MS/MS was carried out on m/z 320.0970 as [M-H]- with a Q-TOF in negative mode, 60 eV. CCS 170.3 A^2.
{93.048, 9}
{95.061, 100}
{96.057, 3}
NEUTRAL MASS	321.1044
CANDIDATE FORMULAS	C16H17ClFN3O (-0.4 ppm), C8H19Cl2F2N7 (-1.3 ppm), C12H23Cl2F2NO2 (-9.7 ppm); 52 CHNOPSFCl formulas within 10 ppm
FORMULA	C16H17ClFN3O
PRECURSOR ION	C16H16ClFN3O-
SMILES	Cc1cc(CC(=O)NCC2(c3ccc(F)cc3Cl)CC2)n[nH]1
